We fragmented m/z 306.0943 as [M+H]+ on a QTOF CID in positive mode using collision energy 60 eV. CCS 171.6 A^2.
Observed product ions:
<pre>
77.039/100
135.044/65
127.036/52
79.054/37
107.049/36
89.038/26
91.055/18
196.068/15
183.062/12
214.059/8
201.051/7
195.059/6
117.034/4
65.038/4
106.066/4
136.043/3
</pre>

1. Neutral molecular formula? C16H13F2NO3
2. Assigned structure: O=C(Cc1ccc(F)c(F)c1)NCc1cccc(C(=O)O)c1
